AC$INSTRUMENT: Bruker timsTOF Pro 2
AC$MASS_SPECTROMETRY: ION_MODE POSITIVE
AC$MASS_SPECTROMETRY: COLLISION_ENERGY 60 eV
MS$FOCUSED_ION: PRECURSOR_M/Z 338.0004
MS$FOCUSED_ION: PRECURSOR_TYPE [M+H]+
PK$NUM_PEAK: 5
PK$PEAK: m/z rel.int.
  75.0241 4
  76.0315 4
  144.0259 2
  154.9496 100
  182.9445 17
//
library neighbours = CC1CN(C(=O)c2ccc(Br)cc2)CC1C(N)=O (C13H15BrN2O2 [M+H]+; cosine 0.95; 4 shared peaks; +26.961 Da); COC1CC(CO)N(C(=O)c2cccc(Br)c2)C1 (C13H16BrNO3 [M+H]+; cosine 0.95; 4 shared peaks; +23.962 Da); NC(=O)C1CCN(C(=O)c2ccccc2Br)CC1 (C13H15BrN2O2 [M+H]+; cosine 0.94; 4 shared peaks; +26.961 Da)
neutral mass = 336.9925
formula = C12H11BrF3NO2
fragments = 182.9445 C7H4BrO+, 154.9496 C6H4Br+, 75.0241 C3H4FO+
groups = amide; alcohol; benzene ring; pyrrolidine; trifluoromethyl; aryl bromide
smiles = O=C(c1cccc(Br)c1)N1CCC(O)(C(F)(F)F)C1
name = 1-(3-bromobenzoyl)-3-(trifluoromethyl)pyrrolidin-3-ol
